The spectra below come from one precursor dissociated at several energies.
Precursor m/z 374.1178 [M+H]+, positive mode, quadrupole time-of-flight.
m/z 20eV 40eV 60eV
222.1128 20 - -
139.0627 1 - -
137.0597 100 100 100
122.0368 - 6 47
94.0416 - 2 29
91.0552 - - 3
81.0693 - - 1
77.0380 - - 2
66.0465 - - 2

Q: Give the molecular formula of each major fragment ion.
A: 222.1128 C12H16NO3+; 137.0597 C8H9O2+
Q: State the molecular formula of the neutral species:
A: C18H19N3O4S
Q: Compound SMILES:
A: COc1ccc(CN2CCOCC2c2nc(-c3cccs3)no2)cc1O
